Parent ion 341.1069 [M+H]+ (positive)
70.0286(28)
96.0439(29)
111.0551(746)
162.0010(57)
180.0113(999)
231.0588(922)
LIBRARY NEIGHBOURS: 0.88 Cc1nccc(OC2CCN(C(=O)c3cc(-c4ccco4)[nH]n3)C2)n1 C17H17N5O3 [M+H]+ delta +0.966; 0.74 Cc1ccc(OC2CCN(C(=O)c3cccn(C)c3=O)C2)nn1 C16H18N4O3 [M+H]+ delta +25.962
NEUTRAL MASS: 340.0994
FORMULA: C17H16N4O2S
FRAGMENTS: 231.0588 C12H11N2OS+, 162.0010 C8H4NOS+, 111.0551 C5H7N2O+
SMILES: Cc1nccc(OC2CCN(C(=O)c3nc4ccccc4s3)C2)n1
NAME: 2-{3-[(2-methylpyrimidin-4-yl)oxy]pyrrolidine-1-carbonyl}-1,3-benzothiazole
INSTRUMENT: Orbitrap ID-X
COLLISION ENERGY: NCE 30%
